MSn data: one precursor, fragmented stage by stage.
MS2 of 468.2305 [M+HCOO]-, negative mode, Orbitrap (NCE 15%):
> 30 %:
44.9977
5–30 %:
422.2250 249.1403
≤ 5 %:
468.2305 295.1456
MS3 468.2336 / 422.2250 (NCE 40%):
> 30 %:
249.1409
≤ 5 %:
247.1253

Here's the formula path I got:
C26H31FN3O4-, minus CH2O2 gives C25H29FN3O2-
- what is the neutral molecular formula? C25H30FN3O2
- Structural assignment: Cc1ccc(CNC(=O)C2CCN(C(=O)NC3CC(c4ccccc4)C3)CC2)cc1F
